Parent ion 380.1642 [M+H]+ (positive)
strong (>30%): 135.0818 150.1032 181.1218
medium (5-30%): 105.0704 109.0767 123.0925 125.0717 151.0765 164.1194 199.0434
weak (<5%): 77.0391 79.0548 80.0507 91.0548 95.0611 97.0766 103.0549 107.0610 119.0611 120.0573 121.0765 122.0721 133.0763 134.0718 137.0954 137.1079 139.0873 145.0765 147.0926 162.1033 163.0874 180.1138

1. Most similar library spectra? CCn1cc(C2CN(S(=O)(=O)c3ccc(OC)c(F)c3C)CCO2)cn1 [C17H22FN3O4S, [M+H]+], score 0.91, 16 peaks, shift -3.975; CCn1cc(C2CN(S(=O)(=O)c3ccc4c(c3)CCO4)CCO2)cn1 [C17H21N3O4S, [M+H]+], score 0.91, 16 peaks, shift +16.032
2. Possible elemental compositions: C13H28F2NO7P (-0.6 ppm), C18H25N3O4S (+0.9 ppm), C19H26NO5P (+5.4 ppm); 87 CHNOPSFCl formulas within 10 ppm
3. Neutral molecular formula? C18H25N3O4S
4. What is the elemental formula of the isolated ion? C18H26N3O4S+
5. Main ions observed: 150.1032 C8H12N3+; 135.0818 C9H11O+; 109.0767 C6H9N2+
6. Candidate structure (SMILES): CCn1cc(C2CN(S(=O)(=O)c3cc(C)c(OC)cc3C)CCO2)cn1
7. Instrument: Bruker timsTOF Pro 2
8. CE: 40 eV
9. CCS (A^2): 192.0
